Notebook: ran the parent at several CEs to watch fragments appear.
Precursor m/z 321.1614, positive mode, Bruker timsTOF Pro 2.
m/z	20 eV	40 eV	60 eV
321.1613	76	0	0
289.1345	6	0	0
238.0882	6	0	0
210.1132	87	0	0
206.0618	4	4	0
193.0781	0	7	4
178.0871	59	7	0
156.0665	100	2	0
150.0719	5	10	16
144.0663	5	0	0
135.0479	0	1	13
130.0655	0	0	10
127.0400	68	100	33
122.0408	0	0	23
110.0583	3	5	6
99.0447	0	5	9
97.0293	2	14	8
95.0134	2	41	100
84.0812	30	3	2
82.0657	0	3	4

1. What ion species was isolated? [M+H]+
2. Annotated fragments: 210.1132 C11H16NO3+, 156.0665 C7H10NO3+, 150.0719 C9H9FN+, 135.0479 C8H6FN+, 130.0655 C9H8N+, 127.0400 C6H7O3+, 122.0408 C7H5FN+, 84.0812 C5H10N+
3. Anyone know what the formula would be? C17H21FN2O3
4. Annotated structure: COC(=O)C1(C(=O)N2CCC(Nc3ccccc3F)CC2)CC1
